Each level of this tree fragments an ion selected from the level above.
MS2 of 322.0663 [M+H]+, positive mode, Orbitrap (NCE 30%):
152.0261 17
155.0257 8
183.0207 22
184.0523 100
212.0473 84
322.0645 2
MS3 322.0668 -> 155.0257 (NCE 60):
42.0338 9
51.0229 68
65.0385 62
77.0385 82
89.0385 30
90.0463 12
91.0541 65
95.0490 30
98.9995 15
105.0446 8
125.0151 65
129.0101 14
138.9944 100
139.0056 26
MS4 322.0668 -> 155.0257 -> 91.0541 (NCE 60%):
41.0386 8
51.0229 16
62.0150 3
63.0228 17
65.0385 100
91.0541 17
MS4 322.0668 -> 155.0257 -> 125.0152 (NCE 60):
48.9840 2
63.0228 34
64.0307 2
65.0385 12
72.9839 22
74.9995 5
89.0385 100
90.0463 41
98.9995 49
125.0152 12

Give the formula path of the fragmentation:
C16H17ClNO2S+ -(C8H9NOS)-> C8H8ClO+ -(CHClO)-> C7H7+
C16H17ClNO2S+ -(C8H9NOS)-> C8H8ClO+ -(CH2O)-> C7H6Cl+
Formula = C16H16ClNO2S
Class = Carboxylic acids and derivatives / Amino acids, peptides, and analogues
Smiles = COC(=O)C(c1ccccc1Cl)N1CCc2ccsc2C1
